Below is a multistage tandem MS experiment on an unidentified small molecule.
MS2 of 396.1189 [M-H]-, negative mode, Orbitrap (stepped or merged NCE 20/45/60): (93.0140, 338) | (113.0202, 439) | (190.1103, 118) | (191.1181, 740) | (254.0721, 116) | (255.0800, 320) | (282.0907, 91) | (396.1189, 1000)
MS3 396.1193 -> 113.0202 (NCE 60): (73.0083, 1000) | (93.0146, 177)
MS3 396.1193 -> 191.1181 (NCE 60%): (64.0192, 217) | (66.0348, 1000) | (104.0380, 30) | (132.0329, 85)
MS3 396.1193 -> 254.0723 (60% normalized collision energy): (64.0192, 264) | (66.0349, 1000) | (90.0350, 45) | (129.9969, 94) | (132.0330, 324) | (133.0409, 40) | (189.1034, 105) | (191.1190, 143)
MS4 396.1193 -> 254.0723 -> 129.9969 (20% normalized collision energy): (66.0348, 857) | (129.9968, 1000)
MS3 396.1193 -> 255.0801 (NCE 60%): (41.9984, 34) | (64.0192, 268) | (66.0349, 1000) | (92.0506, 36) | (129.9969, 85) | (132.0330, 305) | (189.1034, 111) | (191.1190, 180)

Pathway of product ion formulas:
C18H20F2N3O3S- -(C12H17N3O3S)-> C6H3F2-
C18H20F2N3O3S- -(C7H5F2NO2S)-> C11H15N2O-
C18H20F2N3O3S- -(C7H5F2N)-> C11H15N2O3S-
- Formula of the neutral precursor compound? C18H21F2N3O3S
- SMILES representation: CC(C)CN1CCn2cc(S(=O)(=O)NCc3ccc(F)cc3F)cc2C1=O
